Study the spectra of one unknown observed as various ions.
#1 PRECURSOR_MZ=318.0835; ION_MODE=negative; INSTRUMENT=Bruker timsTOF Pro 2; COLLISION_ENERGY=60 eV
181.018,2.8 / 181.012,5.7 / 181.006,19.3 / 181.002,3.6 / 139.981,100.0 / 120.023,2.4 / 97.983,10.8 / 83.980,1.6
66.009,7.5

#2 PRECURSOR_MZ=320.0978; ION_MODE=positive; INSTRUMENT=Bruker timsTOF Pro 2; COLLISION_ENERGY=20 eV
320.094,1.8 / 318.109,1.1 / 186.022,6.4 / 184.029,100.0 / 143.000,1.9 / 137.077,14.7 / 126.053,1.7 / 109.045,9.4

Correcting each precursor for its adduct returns 319.0908 from 318.0835 as [M-H]-; 319.0905 from 320.0978 as [M+H]+.
Q: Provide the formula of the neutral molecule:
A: C14H14FN5OS
Q: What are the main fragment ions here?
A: from the [M+H]+ precursor, 184.029 C5H6N5OS+, 137.077 C9H10F+, 109.045 C7H6F+
Q: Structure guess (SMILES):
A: CCC(Sc1nnc2nc(O)c(C)nn12)c1ccc(F)cc1
